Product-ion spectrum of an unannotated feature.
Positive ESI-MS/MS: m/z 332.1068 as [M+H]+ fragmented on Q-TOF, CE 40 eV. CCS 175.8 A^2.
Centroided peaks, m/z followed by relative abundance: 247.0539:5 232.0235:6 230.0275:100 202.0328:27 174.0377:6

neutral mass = 331.0991
precursor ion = C16H18N3O3S+
formula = C16H17N3O3S
groups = amide; lactam; phenol; benzene ring; thiazole
smiles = NC(=O)c1cc(-c2csc(CCN3CCCC3=O)n2)ccc1O
